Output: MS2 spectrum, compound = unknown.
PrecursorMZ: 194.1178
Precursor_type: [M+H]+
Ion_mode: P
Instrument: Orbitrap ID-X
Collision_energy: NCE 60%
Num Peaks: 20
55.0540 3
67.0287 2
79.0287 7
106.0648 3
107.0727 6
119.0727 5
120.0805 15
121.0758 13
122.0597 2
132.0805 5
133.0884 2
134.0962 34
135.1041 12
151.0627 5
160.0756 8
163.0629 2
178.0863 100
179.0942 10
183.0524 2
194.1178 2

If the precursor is [M+H]+, then M = 194.1178 - 1.0073 = 193.1105 Da.
Entry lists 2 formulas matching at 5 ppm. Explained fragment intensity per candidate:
C11H15NO2 +1.3 ppm, 86%
C8H16FNO3 -4.7 ppm, 1%
C11H15NO2 explains m/z 178.0863 as C10H12NO2+, a fragment for which C8H16FNO3 has no subformula.
Best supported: C11H15NO2, mass error +1.3 ppm, RDBE 5.
My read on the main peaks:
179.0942 C10H13NO2+, loss of a methyl radical (CH3)
178.0863 C10H12NO2+, loss of CH4
160.0756 C10H10NO+, loss of CH6O
135.1041 C9H13N+, loss of C2H3O2
134.0962 C9H12N+, loss of C2H4O2
132.0805 C9H10N+, loss of C2H6O2
120.0805 C8H10N+, loss of C3H6O2 (methyl acetate or propionic acid)
119.0727 C8H9N+, loss of C3H7O2
107.0727 C7H9N+, loss of C4H7O2
Which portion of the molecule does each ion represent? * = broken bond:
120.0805 *c1ccc(C(C)C)nc1*
119.0727 *c1ccc(C(C)C)nc1*
107.0727 *c1ccc(*)c(CC)n1
ID: CCc1nc(C(C)C)ccc1C(=O)O  FORMULA: C11H15NO2
